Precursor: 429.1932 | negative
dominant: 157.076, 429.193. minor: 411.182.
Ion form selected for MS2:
[M-H]-
From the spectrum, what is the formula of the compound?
C25H26N4O3
Report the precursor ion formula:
C25H25N4O3-
What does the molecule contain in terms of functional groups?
lactam, ketone, tertiary amine, benzene ring, pyrazole
Putative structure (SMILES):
Cc1c(C(O)=C2C(=O)C(=O)N(CCN(C)C)C2c2ccccc2)cnn1-c1ccccc1
Which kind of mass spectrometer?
Orbitrap ID-X
CE:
20% (normalized)
